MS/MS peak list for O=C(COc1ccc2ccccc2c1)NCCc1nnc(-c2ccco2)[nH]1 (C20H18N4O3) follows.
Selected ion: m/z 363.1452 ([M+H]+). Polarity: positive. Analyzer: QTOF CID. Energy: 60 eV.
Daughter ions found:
81.046	21 C4H5N2+
94.029	13
108.033	8
127.055	100 C10H7+
128.062	44 C10H8+
129.070	42 C10H9+
134.072	67 C7H8N3+
144.058	9 C8H6N3+
149.059	17
150.067	9 C7H8N3O+
161.059	22
162.067	78 C8H8N3O+
